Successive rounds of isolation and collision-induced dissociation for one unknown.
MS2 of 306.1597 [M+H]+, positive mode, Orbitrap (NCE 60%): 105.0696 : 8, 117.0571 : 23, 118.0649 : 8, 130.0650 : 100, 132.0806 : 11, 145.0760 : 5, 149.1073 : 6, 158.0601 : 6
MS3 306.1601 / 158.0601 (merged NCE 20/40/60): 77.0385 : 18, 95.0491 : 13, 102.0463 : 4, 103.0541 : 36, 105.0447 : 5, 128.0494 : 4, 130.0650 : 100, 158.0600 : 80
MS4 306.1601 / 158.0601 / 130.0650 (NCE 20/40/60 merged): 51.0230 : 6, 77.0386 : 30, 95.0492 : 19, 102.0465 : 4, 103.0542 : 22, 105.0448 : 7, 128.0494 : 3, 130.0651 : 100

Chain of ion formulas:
C19H20N3O+, minus C9H12N2 gives C10H8NO+, minus CO gives C9H8N+
FORMULA	C19H19N3O
SMILES	Cc1ccc(C=NNC(=O)Cc2c[nH]c3ccccc23)c(C)c1
